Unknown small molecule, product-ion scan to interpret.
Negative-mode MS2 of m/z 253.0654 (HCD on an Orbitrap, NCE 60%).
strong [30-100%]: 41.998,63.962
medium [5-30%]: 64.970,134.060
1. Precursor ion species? [M-H]-
2. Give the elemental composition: C11H14N2O3S
3. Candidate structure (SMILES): Cc1ccc(S(=O)(=O)NC2CC2)cc1C(N)=O
